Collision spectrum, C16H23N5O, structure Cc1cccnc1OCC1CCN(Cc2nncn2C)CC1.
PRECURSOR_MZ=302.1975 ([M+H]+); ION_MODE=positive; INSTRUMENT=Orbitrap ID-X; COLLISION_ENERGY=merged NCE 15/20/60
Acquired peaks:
large (above 30% of base peak): 110.0961; 193.1445
medium (5-30%): 82.0648; 96.0553; 219.1492
small (below 5%): 42.0337; 69.0444
